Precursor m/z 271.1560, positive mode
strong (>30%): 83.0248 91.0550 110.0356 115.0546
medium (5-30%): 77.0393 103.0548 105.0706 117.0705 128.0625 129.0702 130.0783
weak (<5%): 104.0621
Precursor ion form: [M+H]+. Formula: C15H18N4O. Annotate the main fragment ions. 115.0546 C9H7+; 110.0356 C4H4N3O+; 91.0550 C7H7+. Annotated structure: C1CCc2ccccc2CCN1C(=O)c1ncn(C)n1. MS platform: Bruker timsTOF Pro 2. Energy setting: 60 eV. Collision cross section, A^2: 157.4.
